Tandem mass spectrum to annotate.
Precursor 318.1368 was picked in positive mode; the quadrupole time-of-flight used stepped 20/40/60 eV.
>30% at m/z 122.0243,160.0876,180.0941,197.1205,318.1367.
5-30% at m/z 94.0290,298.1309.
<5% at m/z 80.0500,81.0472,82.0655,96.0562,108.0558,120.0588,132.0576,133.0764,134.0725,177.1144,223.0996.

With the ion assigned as [M+H]+, the free molecule has mass 318.1368 - 1.0073 = 317.1295.
The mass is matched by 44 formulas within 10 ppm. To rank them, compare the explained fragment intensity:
C12H17F2N5O3 -1.3 ppm, 100%
C15H16FN5O2 +2.3 ppm, 100%
C13H21FN3O3P -2.9 ppm, 100%
C14H21ClFN3O2 -3.5 ppm, 100%
In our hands C15H16FN5O2 and C12H17F2N5O3 covered the product ions equally; we went with C15H16FN5O2 (+2.3 ppm, RDBE 10).
MS2 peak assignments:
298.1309 C15H16N5O2+, loss of hydrogen fluoride (FH)
197.1205 C9H14FN4+, loss of C6H3NO2
180.0941 C9H11FN3+, loss of C6H6N2O2
122.0243 C6H4NO2+, loss of C9H13FN4
94.0290 C5H4NO+, loss of C10H13FN4O
82.0655 C5H8N+, loss of C10H9FN4O2
The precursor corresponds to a C15H16FN5O2 species with structure c1cc(O)ncc1C(=O)NCC1CC(F)CN1c1cccnn1.
